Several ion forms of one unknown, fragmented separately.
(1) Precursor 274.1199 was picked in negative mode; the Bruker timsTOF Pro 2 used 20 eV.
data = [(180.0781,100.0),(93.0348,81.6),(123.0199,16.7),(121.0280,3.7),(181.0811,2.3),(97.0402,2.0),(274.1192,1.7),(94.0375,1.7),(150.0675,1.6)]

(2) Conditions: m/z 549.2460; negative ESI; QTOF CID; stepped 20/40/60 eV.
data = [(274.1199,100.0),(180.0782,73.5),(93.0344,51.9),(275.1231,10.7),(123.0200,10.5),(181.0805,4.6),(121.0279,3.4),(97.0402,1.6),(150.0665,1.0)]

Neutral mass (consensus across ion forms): 275.1272 from 274.1199 as [M-H]-; 275.1266 from 549.2460 as [2M-H]-
Question: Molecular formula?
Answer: C14H17N3O3
Question: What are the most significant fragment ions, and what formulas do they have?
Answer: from the [M-H]- precursor, 180.0781 C8H10N3O2-; 123.0199 C5H3N2O2-; 93.0348 C6H5O-
Question: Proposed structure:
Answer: Cc1n[nH]c(C(=O)NC(C)COc2ccccc2)c1O
